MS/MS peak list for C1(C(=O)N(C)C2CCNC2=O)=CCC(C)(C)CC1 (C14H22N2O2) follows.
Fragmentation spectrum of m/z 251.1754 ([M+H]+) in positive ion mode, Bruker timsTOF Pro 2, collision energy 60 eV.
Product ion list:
**MAJOR [>30%]** 67.0549 [C5H7+] 79.0550 [C6H7+] 81.0709 [C6H9+] 91.0551 [C7H7+]
**MODERATE [5-30%]** 65.0396 [C5H5+] 77.0394 [C6H5+] 81.0344 [C5H5O+] 94.0787 [C7H10+] 105.0702 [C8H9+] 107.0860 [C8H11+] 109.1020 [C8H13+] 137.0951 [C9H13O+]
**MINOR [<5%]** 93.0708 [C7H9+] 95.0502 [C6H7O+] 95.0862 [C7H11+] 109.0662 [C7H9O+]
Collision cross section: 162.7
